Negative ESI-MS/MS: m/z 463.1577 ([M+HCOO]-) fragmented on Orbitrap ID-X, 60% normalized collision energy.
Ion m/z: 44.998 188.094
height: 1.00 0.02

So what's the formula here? C17H17F3N10. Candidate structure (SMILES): Cc1nc2ncnn2c(N2CCN(c3ccc4nnc(C(F)(F)F)n4n3)CC2)c1C.
